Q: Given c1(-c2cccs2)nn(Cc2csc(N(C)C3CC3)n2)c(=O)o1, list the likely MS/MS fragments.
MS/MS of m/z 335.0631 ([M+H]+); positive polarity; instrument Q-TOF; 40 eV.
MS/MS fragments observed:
m/e: 178.044,141.044,167.060,152.035,140.032,138.029,182.075,86.007,151.033,217.058,243.071,126.038,168.070,166.045,192.060,162.026,133.077,112.022,113.023,134.084
int: 100.0,88.4,67.0,63.8,46.3,40.1,39.8,39.1,36.7,32.9,27.9,25.2,24.9,22.0,21.2,21.2,20.9,20.5,20.2,19.8
CCS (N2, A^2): 176.2
